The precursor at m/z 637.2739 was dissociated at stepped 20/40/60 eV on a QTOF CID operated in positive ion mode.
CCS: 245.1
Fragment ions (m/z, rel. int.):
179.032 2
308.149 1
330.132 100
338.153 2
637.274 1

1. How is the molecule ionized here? [2M+Na]+
2. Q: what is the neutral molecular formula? C16H21NO5
3. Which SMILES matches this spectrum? COCc1ccc(C(=O)N2C(C(=O)O)CC3CCCCC32)o1
4. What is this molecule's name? 1-[5-(methoxymethyl)furan-2-carbonyl]-octahydro-1H-indole-2-carboxylic acid
